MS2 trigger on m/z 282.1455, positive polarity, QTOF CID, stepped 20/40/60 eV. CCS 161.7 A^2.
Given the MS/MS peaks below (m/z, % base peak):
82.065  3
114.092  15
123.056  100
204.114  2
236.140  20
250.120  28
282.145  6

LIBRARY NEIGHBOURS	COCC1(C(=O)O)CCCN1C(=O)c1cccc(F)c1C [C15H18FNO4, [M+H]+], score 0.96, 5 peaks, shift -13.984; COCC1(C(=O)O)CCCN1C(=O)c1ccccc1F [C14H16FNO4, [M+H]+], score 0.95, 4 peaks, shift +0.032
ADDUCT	[M+H]+
FORMULA	C13H19N3O4
GROUPS	carboxylic acid; amide; methoxy; pyrrolidine; pyrazole
SMILES	COCC1(C(=O)O)CCCN1C(=O)c1cc(C)n(C)n1
